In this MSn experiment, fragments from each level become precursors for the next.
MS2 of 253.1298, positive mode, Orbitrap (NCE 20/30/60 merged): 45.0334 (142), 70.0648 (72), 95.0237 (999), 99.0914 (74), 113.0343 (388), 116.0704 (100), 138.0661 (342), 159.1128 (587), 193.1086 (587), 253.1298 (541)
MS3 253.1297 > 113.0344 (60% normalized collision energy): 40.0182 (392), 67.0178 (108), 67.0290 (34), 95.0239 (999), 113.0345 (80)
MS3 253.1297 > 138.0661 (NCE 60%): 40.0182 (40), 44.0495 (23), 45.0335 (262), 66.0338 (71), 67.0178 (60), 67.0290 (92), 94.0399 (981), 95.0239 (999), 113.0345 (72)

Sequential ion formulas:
C11H17N4O3+ -(C5H9NO2)-> C6H8N3O+
What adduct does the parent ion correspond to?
[M+H]+
Which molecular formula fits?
C11H16N4O3
Propose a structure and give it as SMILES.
COCC(=O)N1CCN(C(=O)c2ccn[nH]2)CC1
